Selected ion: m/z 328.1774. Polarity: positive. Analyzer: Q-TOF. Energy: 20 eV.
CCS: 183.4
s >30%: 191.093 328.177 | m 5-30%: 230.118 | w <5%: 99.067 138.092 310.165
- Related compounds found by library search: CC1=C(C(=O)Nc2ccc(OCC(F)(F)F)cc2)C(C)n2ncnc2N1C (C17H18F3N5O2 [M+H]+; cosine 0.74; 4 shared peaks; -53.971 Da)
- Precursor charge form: [M+H]+
- Mass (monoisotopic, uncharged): 327.1695
- What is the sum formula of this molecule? C17H21N5O2
- Major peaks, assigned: 230.118 C14H16NO2+; 191.093 C9H11N4O+
- Unsaturation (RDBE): 10
- Which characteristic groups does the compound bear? amide; benzene ring
- Best-matching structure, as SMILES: CC1=C(C(=O)NCCOc2ccccc2)C(C)n2ncnc2N1C
